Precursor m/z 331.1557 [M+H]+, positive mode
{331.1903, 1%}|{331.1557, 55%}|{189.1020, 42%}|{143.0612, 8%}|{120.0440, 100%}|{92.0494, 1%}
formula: C17H19FN4O2
precursor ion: C17H20FN4O2+
smiles: CCc1ncnc(OC2CCN(C(=O)c3cccnc3C)C2)c1F
instrument: Orbitrap ID-X
collision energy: NCE 20%
